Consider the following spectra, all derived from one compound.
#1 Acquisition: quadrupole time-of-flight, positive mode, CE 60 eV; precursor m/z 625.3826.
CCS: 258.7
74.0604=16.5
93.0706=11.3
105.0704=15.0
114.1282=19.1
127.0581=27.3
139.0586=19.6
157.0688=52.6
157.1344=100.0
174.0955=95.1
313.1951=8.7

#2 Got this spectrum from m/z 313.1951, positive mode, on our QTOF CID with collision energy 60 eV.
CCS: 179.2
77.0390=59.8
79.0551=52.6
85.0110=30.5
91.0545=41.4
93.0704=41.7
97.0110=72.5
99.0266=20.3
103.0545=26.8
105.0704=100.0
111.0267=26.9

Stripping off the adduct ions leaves 312.1877 from 625.3826 as [2M+H]+, 312.1878 from 313.1951 as [M+H]+.
Based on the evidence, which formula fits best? C16H28N2O2S. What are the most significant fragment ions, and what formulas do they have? from the [2M+H]+ precursor, 174.0955 C8H16NOS+; 157.1344 C8H17N2O+; 157.0688 C8H13OS+; 139.0586 C8H11S+; 127.0581 C7H11S+. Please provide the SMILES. CCC1(CNC(=O)NC2CCOC3(CCSC3)C2)CCC1.
